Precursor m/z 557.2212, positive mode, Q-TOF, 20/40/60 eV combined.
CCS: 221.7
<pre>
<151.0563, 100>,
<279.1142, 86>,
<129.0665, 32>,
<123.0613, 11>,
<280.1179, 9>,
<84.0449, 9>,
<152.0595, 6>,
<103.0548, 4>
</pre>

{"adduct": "[2M+H]+", "formula": "C14H15FN2O3", "fragments": "279.1142 C14H16FN2O3+; 129.0665 C5H9N2O2+; 84.0449 C4H6NO+", "smiles": "c1ccc(F)c2c1C(NC(=O)C1CCC(=O)N1)CCO2"}
